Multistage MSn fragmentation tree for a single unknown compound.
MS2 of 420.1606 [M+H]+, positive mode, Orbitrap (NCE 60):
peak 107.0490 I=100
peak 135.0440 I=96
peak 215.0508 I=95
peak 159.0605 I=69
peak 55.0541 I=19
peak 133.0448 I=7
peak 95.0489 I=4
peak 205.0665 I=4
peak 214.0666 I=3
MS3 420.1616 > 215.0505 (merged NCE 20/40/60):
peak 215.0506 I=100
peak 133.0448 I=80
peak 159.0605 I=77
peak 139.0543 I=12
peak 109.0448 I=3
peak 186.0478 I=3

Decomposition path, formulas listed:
C25H23FNO4+ -(C12H15NO2)-> C13H8FO2+
formula	C25H22FNO4
smiles	O=C(O)c1ccc(CN(CC2CC2)C(=O)c2ccc(Oc3ccccc3F)cc2)cc1
